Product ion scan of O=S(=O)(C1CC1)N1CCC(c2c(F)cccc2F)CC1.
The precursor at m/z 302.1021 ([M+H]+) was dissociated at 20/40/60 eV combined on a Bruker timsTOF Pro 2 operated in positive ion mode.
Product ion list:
strong (> 30 %): 302.1028,196.0936,197.1005
medium (5–30 %): 238.1405,83.0730,127.0357,82.0654,68.0497
weak (≤ 5 %): 134.0271
